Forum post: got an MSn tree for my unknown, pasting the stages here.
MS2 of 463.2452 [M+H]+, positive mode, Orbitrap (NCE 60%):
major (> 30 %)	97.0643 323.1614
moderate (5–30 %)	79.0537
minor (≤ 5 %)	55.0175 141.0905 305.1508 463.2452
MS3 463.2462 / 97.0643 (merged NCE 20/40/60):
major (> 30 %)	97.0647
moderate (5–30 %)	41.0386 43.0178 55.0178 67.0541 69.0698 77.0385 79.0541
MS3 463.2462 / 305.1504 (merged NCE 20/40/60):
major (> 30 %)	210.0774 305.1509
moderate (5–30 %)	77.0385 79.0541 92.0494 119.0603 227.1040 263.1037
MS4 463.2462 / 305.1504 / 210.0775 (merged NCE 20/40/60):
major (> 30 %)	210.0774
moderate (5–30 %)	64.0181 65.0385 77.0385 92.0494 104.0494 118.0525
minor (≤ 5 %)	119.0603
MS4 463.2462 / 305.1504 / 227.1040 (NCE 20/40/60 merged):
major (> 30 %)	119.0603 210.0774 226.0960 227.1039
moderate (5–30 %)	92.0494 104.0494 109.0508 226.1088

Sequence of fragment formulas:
C25H31N6O3+, minus C19H22N6O2 gives C6H9O+
C25H31N6O3+, minus C8H14O3 gives C17H17N6+, minus C6H9N gives C11H8N5+
{"formula": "C25H30N6O3", "smiles": "Nc1ccc(-c2nc(N3CC4CCC(C3)O4)c3cnn(C4CCC5(CC4)OCCO5)c3n2)cc1"}
